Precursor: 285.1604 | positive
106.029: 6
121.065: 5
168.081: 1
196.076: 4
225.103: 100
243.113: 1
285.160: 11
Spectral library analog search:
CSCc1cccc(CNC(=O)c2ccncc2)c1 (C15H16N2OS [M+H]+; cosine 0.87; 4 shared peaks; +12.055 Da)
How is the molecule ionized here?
[M+H]+
What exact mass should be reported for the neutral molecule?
284.1525
Suggest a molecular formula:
C17H20N2O2
Propose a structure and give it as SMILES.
CC(C)OCc1cccc(CNC(=O)c2ccncc2)c1
Which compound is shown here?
N-({3-[(propan-2-yloxy)methyl]phenyl}methyl)pyridine-4-carboxamide
Instrument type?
Bruker timsTOF Pro 2
Energy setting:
20 eV
Collision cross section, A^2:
167.5
